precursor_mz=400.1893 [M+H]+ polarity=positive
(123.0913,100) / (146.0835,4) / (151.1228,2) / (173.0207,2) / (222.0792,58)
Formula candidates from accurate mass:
C15H27F2N3O7 (+0.8 ppm), C21H26ClN5O (-1.4 ppm), C18H27ClFN5O2 (-4.3 ppm); 44 CHNOPSFCl formulas within 5 ppm
Which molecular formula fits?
C21H26ClN5O
2D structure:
Cc1nn(-c2ccc(Cl)cc2)c(NC(=O)C(C)Cc2c(C)nn(C)c2C)c1C
Which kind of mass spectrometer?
Orbitrap ID-X
Which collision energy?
45% (normalized)
